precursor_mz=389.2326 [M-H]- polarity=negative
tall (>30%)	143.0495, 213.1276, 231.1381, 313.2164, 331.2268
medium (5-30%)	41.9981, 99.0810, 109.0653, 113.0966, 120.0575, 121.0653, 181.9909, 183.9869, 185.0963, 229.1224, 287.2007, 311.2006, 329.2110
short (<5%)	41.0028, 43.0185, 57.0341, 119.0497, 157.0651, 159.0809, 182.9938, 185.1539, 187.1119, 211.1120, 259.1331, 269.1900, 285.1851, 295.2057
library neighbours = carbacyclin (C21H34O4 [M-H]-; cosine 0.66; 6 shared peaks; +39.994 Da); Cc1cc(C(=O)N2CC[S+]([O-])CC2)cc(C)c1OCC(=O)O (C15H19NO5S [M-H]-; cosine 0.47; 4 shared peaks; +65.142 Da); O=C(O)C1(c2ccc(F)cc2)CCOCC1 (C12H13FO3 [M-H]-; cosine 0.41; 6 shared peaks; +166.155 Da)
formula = C23H34O5
smiles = c1ccc2c(c1OCC(=O)O)CC1CC(O)C(CCC(O)CCCCC)C1C2
name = Treprostinil
instrument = Orbitrap ID-X
collision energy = NCE 60%
